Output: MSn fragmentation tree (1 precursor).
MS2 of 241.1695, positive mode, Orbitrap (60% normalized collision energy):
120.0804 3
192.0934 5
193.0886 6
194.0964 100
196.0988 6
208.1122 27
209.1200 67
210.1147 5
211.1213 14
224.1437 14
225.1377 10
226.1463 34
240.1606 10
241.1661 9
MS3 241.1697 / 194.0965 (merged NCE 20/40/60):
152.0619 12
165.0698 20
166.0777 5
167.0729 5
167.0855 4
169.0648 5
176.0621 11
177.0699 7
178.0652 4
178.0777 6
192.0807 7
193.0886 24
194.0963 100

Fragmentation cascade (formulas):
C16H21N2+, minus C2H9N gives C14H12N+
The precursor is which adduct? [M+H]+. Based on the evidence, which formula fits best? C16H20N2. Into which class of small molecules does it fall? Benzenoids > Benzene and substituted derivatives > Biphenyls and derivatives. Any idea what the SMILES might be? Cc1cc(-c2cc(C)c(N)c(C)c2)cc(C)c1N. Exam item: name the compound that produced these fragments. 3,3',5,5'-Tetramethylbenzidine.
